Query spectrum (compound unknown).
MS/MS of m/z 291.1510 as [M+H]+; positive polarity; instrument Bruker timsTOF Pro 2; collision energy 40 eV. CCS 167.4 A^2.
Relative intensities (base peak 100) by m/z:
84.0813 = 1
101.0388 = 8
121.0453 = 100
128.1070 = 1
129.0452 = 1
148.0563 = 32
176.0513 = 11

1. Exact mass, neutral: 290.1431
2. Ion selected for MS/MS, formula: C16H20FN2O2+
3. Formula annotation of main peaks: 176.0513 C10H7FNO+; 148.0563 C9H7FN+
4. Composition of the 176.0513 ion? C10H7FNO+
5. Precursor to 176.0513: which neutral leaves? C6H13NO
6. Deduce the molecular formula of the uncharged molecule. C16H19FN2O2
7. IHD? 8
8. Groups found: tertiary amine; benzene ring; morpholine; aryl fluoride
9. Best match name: 4-{[2-(3-fluorophenyl)-1,3-oxazol-4-yl]methyl}-3,3-dimethylmorpholine
10. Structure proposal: CC1(C)COCCN1Cc1coc(-c2cccc(F)c2)n1
